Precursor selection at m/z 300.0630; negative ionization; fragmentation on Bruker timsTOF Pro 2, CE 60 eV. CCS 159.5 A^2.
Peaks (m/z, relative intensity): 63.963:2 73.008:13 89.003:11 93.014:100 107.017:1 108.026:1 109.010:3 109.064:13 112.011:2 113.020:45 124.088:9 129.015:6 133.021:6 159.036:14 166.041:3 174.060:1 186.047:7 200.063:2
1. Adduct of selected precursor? [M-H]-
2. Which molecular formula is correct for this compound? C12H13F2N3O2S
3. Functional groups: sulfonamide, benzene ring, pyrazole, aryl fluoride
4. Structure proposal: Cc1nn(C)c(NS(=O)(=O)c2cc(F)ccc2F)c1C
